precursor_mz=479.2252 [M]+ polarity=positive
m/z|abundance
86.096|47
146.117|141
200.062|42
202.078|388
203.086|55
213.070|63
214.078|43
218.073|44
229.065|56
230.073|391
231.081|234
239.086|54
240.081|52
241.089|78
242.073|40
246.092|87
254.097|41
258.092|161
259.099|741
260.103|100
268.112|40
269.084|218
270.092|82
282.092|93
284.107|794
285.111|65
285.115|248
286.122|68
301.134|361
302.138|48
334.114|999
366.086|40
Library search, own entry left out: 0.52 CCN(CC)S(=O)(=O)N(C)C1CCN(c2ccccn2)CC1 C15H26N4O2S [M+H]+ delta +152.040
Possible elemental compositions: C15H37N5O10S (-0.8 ppm), C18H40Cl2FN5O2S (-1.3 ppm), C17H31F6N7S (-1.7 ppm), C27H33N3O3S (+3.1 ppm); 96 CHNOPSFCl formulas within 5 ppm
What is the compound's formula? C27H33N3O3S
What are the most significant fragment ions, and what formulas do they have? 334.114 C20H18N2OS+, 301.134 C20H17N2O+, 284.107 C20H14NO+, 259.099 C18H13NO+, 202.078 C16H10+
Assign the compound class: Carboxylic acids and derivatives / Amino acids, peptides, and analogues
Identify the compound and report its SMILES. COC(=O)C(CC(C)C)NC(=O)c1ccc(NCC(N)CS)cc1-c1cccc2ccccc12
Instrument: Orbitrap ID-X, MSn scans merged into one pseudo-MS2
Which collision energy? NCE 20/30/40/60 merged
